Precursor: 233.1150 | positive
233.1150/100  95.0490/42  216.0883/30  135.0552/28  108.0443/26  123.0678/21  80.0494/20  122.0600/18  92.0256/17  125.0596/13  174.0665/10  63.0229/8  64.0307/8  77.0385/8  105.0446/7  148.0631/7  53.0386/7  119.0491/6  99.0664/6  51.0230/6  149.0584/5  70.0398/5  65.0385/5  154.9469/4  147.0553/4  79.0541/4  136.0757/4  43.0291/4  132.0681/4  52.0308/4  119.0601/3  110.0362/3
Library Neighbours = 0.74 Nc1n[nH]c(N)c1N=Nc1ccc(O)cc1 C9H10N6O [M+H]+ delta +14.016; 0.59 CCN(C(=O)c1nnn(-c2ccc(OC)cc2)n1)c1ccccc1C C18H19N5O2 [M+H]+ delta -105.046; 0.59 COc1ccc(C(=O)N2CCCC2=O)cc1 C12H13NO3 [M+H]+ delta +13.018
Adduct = [M+H]+
Formula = C10H12N6O
Fragments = 216.0883 C10H10N5O+, 135.0552 C7H7N2O+, 95.0490 C6H7O+
Smiles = COc1ccc(N=Nc2c(N)n[nH]c2N)cc1
Instrument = Orbitrap ID-X, MSn scans merged into one pseudo-MS2
Collision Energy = merged NCE 20/30/40/60
